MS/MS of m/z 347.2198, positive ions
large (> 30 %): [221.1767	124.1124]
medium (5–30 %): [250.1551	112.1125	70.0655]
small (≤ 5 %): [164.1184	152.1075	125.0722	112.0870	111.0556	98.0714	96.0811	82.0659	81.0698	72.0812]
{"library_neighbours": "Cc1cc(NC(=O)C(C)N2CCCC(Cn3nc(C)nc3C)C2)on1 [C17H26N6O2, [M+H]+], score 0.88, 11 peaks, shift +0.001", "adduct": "[M+H]+", "formula": "C17H26N6O2", "fragments": "221.1767 C12H21N4+, 124.1124 C8H14N+, 112.1125 C7H14N+", "name": "2-{3-[(3,5-dimethyl-1H-1,2,4-triazol-1-yl)methyl]piperidin-1-yl}-N-(5-methyl-1,2-oxazol-3-yl)propanamide", "smiles": "Cc1nc(C)n(CC2CCCN(C(C)C(=O)Nc3cc(C)on3)C2)n1", "instrument": "Bruker timsTOF Pro 2", "collision_energy": "40 eV", "ccs": "181.8"}
